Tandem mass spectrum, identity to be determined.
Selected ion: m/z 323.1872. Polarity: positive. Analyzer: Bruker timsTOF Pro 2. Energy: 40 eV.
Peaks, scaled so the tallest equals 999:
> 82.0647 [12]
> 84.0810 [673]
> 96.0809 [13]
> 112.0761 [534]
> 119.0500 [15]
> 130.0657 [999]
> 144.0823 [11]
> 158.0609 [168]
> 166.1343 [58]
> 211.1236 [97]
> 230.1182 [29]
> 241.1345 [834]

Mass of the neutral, [M+H]+ basis: 323.1872 - 1.0073 = 322.1799 Da
Within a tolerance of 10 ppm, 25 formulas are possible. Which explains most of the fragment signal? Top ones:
C19H22N4O +1.7 ppm, 99%
C16H23FN4O2 -1.8 ppm, 73%
C16H26N4OS -8.7 ppm, 72%
Chosen: C19H22N4O. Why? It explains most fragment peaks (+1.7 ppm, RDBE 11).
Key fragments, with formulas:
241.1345 C15H17N2O+, loss of C4H6N2
211.1236 C14H15N2+, loss of C5H8N2O
166.1343 C9H16N3+, loss of C10H7NO
158.0609 C10H8NO+, loss of C9H15N3
130.0657 C9H8N+, loss of C10H15N3O; indolylmethyl (quinolinium)
112.0761 C6H10NO+, loss of C13H13N3
84.0810 C5H10N+, loss of C14H13N3O
Our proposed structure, Cc1cnn(CC2CCCN2C(=O)Cc2c[nH]c3ccccc23)c1, matches the formula C19H22N4O.
